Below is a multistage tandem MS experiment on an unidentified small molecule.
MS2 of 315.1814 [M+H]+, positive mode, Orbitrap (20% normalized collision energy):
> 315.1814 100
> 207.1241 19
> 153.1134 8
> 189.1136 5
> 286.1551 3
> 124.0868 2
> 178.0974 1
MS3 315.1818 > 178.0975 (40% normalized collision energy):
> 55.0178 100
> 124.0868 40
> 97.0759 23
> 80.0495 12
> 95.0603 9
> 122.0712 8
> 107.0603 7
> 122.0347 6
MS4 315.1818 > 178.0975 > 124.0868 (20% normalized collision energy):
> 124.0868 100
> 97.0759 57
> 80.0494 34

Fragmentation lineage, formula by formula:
C17H23N4O2+ -(C8H11NO)-> C9H12N3O+ -(C3H2O)-> C6H10N3+
- Neutral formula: C17H22N4O2
- Deduced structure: Cc1cccc(OCCC(=O)Nc2cn[nH]c2C2CCNC2)c1
